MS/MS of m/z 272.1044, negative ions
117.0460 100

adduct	[M-H]-
formula	C14H15N3O3
precursor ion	C14H14N3O3-
fragments	117.0460 C7H5N2-
smiles	CC1(C(=O)O)CCN(C(=O)c2ccc3nccn3c2)C1
instrument	Bruker timsTOF Pro 2
collision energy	40 eV
ccs	163.7
